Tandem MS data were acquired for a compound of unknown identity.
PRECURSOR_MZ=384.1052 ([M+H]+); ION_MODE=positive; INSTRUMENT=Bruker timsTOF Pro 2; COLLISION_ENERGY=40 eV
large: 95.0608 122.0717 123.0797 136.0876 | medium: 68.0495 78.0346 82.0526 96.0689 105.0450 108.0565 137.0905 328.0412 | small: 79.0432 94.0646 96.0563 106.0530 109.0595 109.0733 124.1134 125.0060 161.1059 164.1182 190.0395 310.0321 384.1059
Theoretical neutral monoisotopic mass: 383.0973. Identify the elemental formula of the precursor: C16H22N3O4S2+. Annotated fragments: 328.0412 C12H14N3O4S2+; 310.0321 C12H12N3O3S2+; 136.0876 C7H10N3+; 122.0717 C6H8N3+; 105.0450 C6H5N2+. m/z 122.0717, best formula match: C6H8N3+. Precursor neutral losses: C4H8 (butene) to 328.0412. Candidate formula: C16H21N3O4S2. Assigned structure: Cc1cc(S(=O)(=O)Nc2cnn(CC(C)C)c2C2CC2)sc1C(=O)O.
